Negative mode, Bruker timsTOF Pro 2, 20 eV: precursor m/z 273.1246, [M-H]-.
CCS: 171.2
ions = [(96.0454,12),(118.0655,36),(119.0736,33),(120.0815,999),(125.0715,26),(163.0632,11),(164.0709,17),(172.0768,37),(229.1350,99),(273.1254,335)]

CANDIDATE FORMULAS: C15H18N2O3 (+0.5 ppm), C12H22ClF3O (+2.7 ppm), C13H23O4P (-5.5 ppm), C13H15FN6 (-8.6 ppm); 19 CHNOPSFCl formulas within 10 ppm
FORMULA: C15H18N2O3
FRAGMENTS: 229.1350 C14H17N2O-, 120.0815 C8H10N-, 118.0655 C8H8N-
SMILES: OC(=O)c1c(C)ccc(NCc2c(C)noc2C)c1C
